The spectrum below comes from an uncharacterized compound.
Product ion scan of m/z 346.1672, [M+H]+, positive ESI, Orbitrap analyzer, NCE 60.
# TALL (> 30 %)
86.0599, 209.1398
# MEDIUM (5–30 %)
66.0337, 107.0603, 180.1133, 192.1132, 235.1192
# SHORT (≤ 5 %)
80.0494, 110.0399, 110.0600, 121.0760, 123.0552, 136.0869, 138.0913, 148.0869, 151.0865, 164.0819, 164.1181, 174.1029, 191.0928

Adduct [M+H]+ -> M = 346.1672 - 1.0073 = 345.1599 Da
Accurate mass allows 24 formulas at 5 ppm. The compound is C17H20FN5O2 (-0.5 ppm, 10 rings plus double bonds).
Formulas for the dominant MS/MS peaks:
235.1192 C11H15N4O2+, loss of C6H6FN
209.1398 C10H17N4O+, loss of C7H4FNO
192.1132 C10H14N3O+, loss of C7H7FN2O
180.1133 C9H14N3O+, loss of C8H7FN2O
107.0603 C6H7N2+, loss of C11H14FN3O2
86.0599 C4H8NO+, loss of C13H13FN4O
66.0337 C4H4N+, loss of C13H17FN4O2
The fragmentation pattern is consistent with Cc1cc(N2CCOCC2)nc(CNC(=O)Nc2ccccc2F)n1, formula C17H20FN5O2.
